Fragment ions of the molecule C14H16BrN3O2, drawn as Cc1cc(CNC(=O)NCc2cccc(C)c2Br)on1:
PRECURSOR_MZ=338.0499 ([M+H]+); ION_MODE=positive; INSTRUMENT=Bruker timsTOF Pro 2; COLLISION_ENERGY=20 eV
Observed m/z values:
Intense: 72.045 [C3H6NO+] 139.051 [C6H7N2O2+] 182.981 [C8H8Br+] 338.050 [C14H17BrN3O2+]
Moderate: 96.045 [C5H6NO+] 113.071 [C5H9N2O+]
Faint: 200.008 [C8H11BrN+] 243.013 [C9H12BrN2O+]
